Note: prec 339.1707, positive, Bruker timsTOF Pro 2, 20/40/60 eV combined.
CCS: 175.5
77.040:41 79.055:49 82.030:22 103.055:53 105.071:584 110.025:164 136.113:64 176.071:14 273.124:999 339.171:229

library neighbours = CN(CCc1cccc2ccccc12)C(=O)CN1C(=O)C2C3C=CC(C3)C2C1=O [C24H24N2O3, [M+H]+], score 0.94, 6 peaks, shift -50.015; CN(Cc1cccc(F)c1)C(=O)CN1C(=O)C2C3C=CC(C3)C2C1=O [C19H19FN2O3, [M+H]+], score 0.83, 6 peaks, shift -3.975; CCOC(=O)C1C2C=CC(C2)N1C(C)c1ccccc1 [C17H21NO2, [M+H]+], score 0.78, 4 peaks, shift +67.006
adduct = [M+H]+
neutral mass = 338.1630
formula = C20H22N2O3
groups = amide, imide, benzene ring
smiles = CN(CCc1ccccc1)C(=O)CN1C(=O)C2C3C=CC(C3)C2C1=O
